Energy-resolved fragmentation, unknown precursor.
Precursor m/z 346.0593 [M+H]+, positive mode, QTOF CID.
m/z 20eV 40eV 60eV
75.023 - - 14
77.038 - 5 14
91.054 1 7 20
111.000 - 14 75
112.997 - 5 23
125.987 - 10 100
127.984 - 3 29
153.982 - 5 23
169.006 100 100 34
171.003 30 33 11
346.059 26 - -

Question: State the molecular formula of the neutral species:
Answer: C16H12ClN3O4
Question: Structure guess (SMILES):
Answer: COc1ccc(Cl)cc1C(=O)Nc1cccc(-c2noc(=O)[nH]2)c1
